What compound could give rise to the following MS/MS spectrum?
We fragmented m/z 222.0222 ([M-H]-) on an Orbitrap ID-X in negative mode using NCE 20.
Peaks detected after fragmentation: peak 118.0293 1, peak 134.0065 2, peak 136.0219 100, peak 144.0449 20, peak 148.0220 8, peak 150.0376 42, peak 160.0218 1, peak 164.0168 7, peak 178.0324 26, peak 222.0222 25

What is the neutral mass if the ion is [M-H]-? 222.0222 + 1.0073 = 223.0295 Da.
6 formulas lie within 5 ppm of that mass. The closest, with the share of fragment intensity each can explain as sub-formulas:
C5H10ClN5OS +0.1 ppm, 0%
C7H7F2NO5 +1.1 ppm, 0%
C8H11F2NS2 -2.8 ppm, 69%
C10H9NO3S -3.8 ppm, 100%
C8H3F2N5O -4.9 ppm, 0%
m/z 178.0324 cannot arise from C8H11F2NS2, but from C10H9NO3S it is readily C9H8NOS-.
Best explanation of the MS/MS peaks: C10H9NO3S (-3.8 ppm, RDBE 7).
Consistent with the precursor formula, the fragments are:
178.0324 C9H8NOS-, loss of carbon dioxide (CO2)
164.0168 C8H6NOS-, loss of C2H2O2
150.0376 C8H8NS-, loss of C2O3
148.0220 C8H6NS-, loss of C2H2O3
144.0449 C9H6NO-, loss of CH2O2S
136.0219 C7H6NS-, loss of C3H2O3
Fragment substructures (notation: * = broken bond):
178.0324 *CN1C(=O)CSc2ccccc21
164.0168 *N1C(=O)CSc2ccccc21
Pretty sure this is O=C(O)CN1C(=O)CSc2ccccc21 - formula checks out as C10H9NO3S.
